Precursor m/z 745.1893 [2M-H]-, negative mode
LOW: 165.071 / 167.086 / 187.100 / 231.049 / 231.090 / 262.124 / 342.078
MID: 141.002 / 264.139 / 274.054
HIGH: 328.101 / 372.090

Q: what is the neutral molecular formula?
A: C19H19NO5S
Q: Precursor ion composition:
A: C38H37N2O10S2-
Q: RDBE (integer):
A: 11
Q: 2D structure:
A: O=C(O)C1CCN(C(=O)c2cccc(CS(=O)(=O)c3ccccc3)c2)C1
Q: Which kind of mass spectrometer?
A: Bruker timsTOF Pro 2
Q: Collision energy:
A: 60 eV
Q: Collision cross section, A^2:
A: 250.9
